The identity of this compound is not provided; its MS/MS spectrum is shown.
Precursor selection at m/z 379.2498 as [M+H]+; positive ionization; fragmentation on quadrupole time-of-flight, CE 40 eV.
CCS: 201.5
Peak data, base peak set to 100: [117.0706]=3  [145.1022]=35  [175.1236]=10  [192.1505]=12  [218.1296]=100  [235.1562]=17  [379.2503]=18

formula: C23H30N4O
smiles: CC1(C)CC(NC(=O)NCC2CCN(c3ccncc3)CC2)c2ccccc21
name: 3-(3,3-dimethyl-2,3-dihydro-1H-inden-1-yl)-1-{[1-(pyridin-4-yl)piperidin-4-yl]methyl}urea
